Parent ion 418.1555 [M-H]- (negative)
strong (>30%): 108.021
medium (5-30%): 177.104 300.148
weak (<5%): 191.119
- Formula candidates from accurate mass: C19H25N5O4S (+0.1 ppm), C14H32Cl2N5O3P (+1.9 ppm), C15H32F2N3O2PS2 (-3.3 ppm), C18H30Cl2F3NO2 (+5.3 ppm); 142 CHNOPSFCl formulas within 10 ppm
- Which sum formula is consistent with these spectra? C19H25N5O4S
- Label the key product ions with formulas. 300.148 C15H18N5O2-, 177.104 C10H13N2O-, 108.021 C4H2N3O-
- Please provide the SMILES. c1cc(NC(=O)N2CCN(c3ccccc3OC)CC2)n(C2CCS(=O)(=O)C2)n1
- MS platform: Bruker timsTOF Pro 2
- Energy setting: 40 eV
- CCS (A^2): 205.8
